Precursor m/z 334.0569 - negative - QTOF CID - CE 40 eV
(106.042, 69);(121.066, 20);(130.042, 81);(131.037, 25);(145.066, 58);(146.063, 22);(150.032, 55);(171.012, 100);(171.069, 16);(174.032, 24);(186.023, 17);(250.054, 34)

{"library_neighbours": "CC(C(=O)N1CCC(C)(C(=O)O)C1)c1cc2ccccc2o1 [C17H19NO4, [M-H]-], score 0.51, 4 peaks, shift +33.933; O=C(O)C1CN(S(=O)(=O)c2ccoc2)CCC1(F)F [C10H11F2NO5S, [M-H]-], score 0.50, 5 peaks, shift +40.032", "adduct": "[M-H]-", "candidate_formulas": "C13H15F2NO5S (+0.8 ppm), C11H17F4NO2S2 (+1.5 ppm), C8H19ClN3O7P (-2.2 ppm), C8H19ClFN5O2S2 (-3.3 ppm), C8H13F4N5O3S (-10.0 ppm); 85 CHNOPSFCl formulas within 10 ppm", "formula": "C13H15F2NO5S", "rdbe": "6", "smiles": "COc1cc(S(=O)(=O)NC2(C)CC(F)(F)C2)ccc1C(=O)O", "name": "4-[(3,3-difluoro-1-methylcyclobutyl)sulfamoyl]-2-methoxybenzoic acid"}
